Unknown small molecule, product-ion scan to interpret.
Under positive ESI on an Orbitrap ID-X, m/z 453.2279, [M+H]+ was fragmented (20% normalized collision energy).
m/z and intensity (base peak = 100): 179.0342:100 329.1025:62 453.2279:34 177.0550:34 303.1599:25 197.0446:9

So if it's [M+H]+, the molecule itself is 453.2279 - 1.0073 = 452.2206 Da.
5 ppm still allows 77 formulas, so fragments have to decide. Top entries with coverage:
C20H32N6O4S +0.1 ppm, 96%
C27H32O6 +1.6 ppm, 100%
C25H34F2O3S +2.1 ppm, 100%
Tie-break: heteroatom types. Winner C27H32O6 (+1.6 ppm, RDBE 12); runner-up C25H34F2O3S needs more element kinds.
Product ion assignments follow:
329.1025 C18H17O6+, loss of C9H16
303.1599 C18H23O4+, loss of C9H10O2
179.0342 C9H7O4+, loss of C18H26O2
177.0550 C10H9O3+, loss of C17H24O3
Rough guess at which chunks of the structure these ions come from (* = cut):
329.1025 *Cc1c(O)cc(OC)c2c1OC(c1ccc(O)cc1OC)CC2=O
303.1599 *Oc1c(CC(CC=C(C)C)C(=C)C)c(O)cc(OC)c1C(*)=O
177.0550 *C(=O)CC(*)c1ccc(O)cc1OC
Thus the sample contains (2S)-2'-methoxykurarinone (C27H32O6), drawn as C=C(C)C(CC=C(C)C)Cc1c(O)cc(OC)c2c1OC(c1ccc(O)cc1OC)CC2=O.
